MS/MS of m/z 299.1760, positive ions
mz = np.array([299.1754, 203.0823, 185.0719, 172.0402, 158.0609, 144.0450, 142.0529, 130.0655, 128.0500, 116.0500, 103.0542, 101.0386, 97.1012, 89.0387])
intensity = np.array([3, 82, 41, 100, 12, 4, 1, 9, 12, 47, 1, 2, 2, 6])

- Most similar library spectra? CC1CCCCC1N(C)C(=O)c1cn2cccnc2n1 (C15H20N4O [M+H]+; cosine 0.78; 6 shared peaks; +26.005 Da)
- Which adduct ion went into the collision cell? [M+H]+
- Composition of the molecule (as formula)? C18H22N2O2
- What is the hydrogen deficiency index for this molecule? 9
- Assigned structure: c1(=O)[nH]c2ccccc2cc1C(=O)N(C)C1CCCCCC1
- Instrument: Bruker timsTOF Pro 2
- CE: 20/40/60 eV combined
- Collision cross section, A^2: 171.1
